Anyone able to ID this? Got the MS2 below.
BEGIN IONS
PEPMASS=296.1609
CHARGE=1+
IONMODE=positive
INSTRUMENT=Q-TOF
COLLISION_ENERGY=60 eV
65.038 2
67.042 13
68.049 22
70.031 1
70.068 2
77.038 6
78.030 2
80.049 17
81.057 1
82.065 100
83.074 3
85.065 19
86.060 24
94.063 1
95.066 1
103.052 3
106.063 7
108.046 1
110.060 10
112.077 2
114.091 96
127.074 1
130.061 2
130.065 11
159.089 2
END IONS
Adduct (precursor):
[M+H]+
Provide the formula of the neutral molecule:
C14H21N3O4
SMILES:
COCC1(C(N)=O)CCCN1C(=O)Cc1c(C)noc1C
Name:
1-[2-(3,5-dimethyl-1,2-oxazol-4-yl)acetyl]-2-(methoxymethyl)pyrrolidine-2-carboxamide
